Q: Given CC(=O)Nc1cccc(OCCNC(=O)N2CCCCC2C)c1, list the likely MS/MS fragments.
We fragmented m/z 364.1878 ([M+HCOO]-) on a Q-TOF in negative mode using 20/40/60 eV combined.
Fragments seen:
108.045   266 "C6H6NO-", 134.025   127 "C7H4NO2-", 149.048   34, 150.056   760 "C8H8NO2-", 219.077   999 "C11H11N2O3-", 318.183   587 "C17H24N3O3-"
CCS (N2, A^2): 187.2
